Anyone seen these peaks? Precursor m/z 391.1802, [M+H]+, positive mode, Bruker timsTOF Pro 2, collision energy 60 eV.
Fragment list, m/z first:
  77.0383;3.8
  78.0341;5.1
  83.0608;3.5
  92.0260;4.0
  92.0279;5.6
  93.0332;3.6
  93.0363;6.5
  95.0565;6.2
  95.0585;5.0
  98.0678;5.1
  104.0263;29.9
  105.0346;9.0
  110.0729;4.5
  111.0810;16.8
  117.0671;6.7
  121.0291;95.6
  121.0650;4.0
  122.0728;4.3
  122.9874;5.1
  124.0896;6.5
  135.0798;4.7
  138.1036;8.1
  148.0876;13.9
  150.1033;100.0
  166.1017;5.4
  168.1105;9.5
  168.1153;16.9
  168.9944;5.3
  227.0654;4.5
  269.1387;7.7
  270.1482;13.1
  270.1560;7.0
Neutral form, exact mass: 390.1726. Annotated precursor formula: C19H27N4O3S+. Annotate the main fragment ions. 269.1387 C15H17N4O+; 150.1033 C8H12N3+; 148.0876 C8H10N3+; 138.1036 C7H12N3+; 105.0346 C7H5O+. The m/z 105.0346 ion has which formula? C7H5O+. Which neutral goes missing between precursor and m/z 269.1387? C4H10O2S. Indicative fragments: 105.0346 = benzoyl. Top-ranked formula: C19H26N4O3S. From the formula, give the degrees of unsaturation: 9. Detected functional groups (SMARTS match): amide, benzene ring. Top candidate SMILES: C(C)CCS(=O)(=O)c1ccc(C(=O)NC2CCc3nc(CC)nn3C2)cc1.
